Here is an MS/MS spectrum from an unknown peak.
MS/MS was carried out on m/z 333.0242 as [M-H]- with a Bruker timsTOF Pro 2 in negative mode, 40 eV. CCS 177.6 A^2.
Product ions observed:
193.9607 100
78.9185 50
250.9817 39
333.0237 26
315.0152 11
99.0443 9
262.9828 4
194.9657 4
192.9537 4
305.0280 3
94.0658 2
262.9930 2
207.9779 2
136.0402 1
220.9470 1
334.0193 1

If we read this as [M-H]-, the neutral should be 333.0242 + 1.0073 = 334.0315 Da.
Allowing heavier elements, C15H15BrN2O2 fits at -0.6 ppm (RDBE 9).
Proposed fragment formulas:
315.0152 C15H12BrN2O-, loss of water (H2O)
262.9828 C11H8BrN2O-, loss of C4H6O
250.9817 C10H8BrN2O-, loss of C5H6O
193.9607 C8H5BrN-, loss of C7H9NO2
78.9185 Br-, loss of C15H14N2O2; bromide
Solution: 5-(4-bromo-1H-indole-2-carbonyl)-5-azaspiro[2.4]heptan-7-ol (C15H15BrN2O2), SMILES O=C(c1cc2c(Br)cccc2[nH]1)N1CC(O)C2(CC2)C1.
